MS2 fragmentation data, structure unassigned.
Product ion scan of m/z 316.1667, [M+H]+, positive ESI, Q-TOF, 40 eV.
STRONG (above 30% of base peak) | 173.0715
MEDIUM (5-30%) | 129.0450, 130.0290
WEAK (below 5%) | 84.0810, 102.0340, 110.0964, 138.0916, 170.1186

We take [M+H]+, so the intact neutral weighs 316.1667 - 1.0073 = 315.1594 Da.
Filtering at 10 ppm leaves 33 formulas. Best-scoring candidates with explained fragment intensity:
C8H23FN7O3P +3.2 ppm, 74%
C17H21N3O3 +3.6 ppm, 100%
C8H26N7O2PS -3.8 ppm, 77%
C13H25F3NO2P +6.1 ppm, 77%
C17H21N3O3 explains the most fragment signal, so it is taken as the formula (+3.6 ppm, 9 rings plus double bonds).
Assigned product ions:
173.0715 C10H9N2O+, loss of C7H13NO2
170.1186 C9H16NO2+, loss of C8H6N2O
130.0290 C8H4NO+, loss of C9H18N2O2
129.0450 C8H5N2+, loss of C9H17NO3
Give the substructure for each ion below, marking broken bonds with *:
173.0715 *CCn1cnc2ccccc2c1=O
170.1186 *CCN1CCCCC1C(=O)OC
Record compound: methyl (2R)-1-[2-(4-oxo-3,4-dihydroquinazolin-3-yl)ethyl]piperidine-2-carboxylate [C17H21N3O3] COC(=O)C1CCCCN1CCn1cnc2ccccc2c1=O
